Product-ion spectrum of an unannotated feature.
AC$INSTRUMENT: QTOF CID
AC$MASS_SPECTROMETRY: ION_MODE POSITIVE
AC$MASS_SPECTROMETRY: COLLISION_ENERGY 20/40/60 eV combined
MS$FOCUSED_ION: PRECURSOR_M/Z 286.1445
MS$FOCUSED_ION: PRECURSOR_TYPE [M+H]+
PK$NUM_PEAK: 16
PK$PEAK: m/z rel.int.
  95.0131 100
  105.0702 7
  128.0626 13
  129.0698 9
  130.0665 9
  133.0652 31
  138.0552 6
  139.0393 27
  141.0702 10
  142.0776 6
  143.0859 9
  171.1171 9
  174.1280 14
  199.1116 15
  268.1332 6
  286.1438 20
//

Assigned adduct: [M+H]+. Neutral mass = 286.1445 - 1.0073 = 285.1372 Da.
Formula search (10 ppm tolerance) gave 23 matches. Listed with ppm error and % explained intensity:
C14H20FNO4 -1.4 ppm, 72%
C17H19NO3 +2.6 ppm, 97%
C11H20N5O2P +6.2 ppm, 83%
C10H16FN7O2 +8.0 ppm, 90%
C14H23NO3S -9.3 ppm, 68%
Formula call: C17H19NO3 | +2.6 ppm | RDBE 9
Peak-by-peak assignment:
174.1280 C12H16N+, loss of C5H4O3
139.0393 C7H7O3+, loss of C10H13N
133.0652 C9H9O+, loss of C8H11NO2
128.0626 C10H8+, loss of C7H12NO3
95.0131 C5H3O2+, loss of C12H17NO
The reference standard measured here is 2-(4-ethylphenyl)-4-(furan-2-carbonyl)morpholine, C17H19NO3, CCc1ccc(C2CN(C(=O)c3ccco3)CCO2)cc1.
